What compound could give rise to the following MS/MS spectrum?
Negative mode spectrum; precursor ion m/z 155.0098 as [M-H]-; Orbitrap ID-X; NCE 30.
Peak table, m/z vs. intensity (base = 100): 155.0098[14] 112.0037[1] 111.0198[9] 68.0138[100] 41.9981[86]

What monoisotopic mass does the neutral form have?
156.0171
Assigned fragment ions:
111.0198 C4H3N2O2-, 41.9981 CNO-
Annotate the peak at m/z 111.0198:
C4H3N2O2-
Formula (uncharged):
C5H4N2O4
What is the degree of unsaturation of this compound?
5
Q: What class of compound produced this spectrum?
Organoheterocyclic compounds > Diazines > Pyrimidines and pyrimidine derivatives
Structure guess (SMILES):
O=C(O)c1c[nH]c(=O)[nH]c1=O
Name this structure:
2,4-Dihydroxypyrimidine-5-carboxylic acid
Which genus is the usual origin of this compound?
Stevia
